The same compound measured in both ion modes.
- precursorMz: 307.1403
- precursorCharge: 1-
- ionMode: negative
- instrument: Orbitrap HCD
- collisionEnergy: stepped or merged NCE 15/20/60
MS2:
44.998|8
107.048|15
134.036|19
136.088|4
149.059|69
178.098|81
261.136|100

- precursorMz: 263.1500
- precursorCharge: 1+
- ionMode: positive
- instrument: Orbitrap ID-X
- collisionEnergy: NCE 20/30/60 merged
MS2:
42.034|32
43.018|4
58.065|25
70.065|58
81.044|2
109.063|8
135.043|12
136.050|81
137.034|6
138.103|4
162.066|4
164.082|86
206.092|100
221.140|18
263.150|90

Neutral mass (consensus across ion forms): 262.1421 from 307.1403 as [M+HCOO]-, 262.1427 from 263.1500 as [M+H]+
- Which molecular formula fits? C13H18N4O2
- Fragmentation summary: from the [M+HCOO]- precursor, 261.136 C13H17N4O2-, 178.098 C9H12N3O-, 149.059 C7H7N3O-, 134.036 C6H4N3O-, 107.048 C5H5N3-
- Structure, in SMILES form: CCN(C(C)=O)c1ccc(NC(=O)NC2CC2)cn1
